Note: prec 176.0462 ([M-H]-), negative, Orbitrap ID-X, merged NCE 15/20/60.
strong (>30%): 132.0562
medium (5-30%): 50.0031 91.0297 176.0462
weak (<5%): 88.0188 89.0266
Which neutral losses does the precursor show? CO2 (carbon dioxide) to 132.0562. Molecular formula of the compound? C8H7N3O2. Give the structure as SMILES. Cc1nnc2ccc(C(=O)O)cn12.
